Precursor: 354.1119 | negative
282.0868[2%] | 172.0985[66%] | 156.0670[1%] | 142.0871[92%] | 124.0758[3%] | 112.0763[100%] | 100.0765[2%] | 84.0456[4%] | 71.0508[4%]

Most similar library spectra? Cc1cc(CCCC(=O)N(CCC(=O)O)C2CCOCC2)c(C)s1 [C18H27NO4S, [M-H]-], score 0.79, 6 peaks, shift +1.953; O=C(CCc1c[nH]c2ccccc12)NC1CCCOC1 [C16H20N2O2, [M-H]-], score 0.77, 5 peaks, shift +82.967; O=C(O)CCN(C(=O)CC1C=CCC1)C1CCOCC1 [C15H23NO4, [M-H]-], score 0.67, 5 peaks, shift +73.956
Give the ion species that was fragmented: [M-H]-
Mass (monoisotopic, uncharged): 355.1187
Composition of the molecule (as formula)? C17H22ClNO5
Which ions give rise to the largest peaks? 172.0985 C8H14NO3-; 142.0871 C7H12NO2-; 112.0763 C6H10NO-; 84.0456 C4H6NO-; 71.0508 C4H7O-
Inferred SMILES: O=C(O)CCN(C(=O)COCc1ccccc1Cl)C1CCOCC1
Instrument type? Bruker timsTOF Pro 2
Collision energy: 40 eV
Collision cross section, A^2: 185.4
